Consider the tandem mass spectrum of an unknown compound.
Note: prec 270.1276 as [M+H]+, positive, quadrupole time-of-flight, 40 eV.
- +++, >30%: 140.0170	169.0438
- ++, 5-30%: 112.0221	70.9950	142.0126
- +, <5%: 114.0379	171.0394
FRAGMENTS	169.0438 C7H9N2OS+; 140.0170 C6H6NOS+; 112.0221 C5H6NS+
FORMULA	C12H19N3O2S
RDBE	5
GROUPS	amide; thiazole
SMILES	Cc1nc(C)c(C(=O)NCC(=O)NC(C)(C)C)s1
